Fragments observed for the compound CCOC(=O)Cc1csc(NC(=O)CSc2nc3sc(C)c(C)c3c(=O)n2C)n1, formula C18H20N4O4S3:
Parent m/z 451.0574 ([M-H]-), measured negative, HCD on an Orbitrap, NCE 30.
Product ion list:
201.999:100 377.073:92 225.015:87 209.038:25 57.975:7 208.053:7 233.049:6 155.957:6 185.037:5 305.054:4
